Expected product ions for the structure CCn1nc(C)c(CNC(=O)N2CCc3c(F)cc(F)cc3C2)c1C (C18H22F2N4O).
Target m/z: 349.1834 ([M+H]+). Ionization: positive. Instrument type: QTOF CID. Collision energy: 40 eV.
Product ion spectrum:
97.0761 3 C5H9N2+
109.0763 30 C6H9N2+
123.0920 3 C7H11N2+
125.1078 21 C7H13N2+
137.1079 74 C8H13N2+
152.0826 6 C7H10N3O+
153.0517 4 C9H7F2+
180.1137 100 C9H14N3O+
196.0572 5 C10H8F2NO+
